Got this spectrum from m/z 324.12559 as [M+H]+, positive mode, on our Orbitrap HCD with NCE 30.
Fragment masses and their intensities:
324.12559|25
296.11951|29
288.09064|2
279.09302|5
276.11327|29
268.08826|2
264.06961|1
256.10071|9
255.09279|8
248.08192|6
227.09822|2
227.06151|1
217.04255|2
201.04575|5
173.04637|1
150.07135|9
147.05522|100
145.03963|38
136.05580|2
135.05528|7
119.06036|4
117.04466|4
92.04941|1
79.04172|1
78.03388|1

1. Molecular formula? C17H14FN5O
2. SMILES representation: O=C(c1cncc(-n2ccnn2)c1)N1CCCc2ccc(F)cc21
